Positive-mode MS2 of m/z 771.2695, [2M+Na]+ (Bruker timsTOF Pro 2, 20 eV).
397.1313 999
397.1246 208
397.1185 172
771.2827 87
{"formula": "C18H22N4O3S", "rdbe": "10"}
